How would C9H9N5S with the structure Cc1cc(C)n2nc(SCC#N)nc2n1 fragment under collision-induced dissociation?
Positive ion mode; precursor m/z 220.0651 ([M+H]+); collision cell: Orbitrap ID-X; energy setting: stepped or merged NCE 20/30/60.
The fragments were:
107.060 31
108.068 37
125.071 158
134.071 806
149.082 144 C7H9N4+
180.047 999 C7H8N4S+
193.055 44 C8H9N4S+
220.065 717 C9H10N5S+
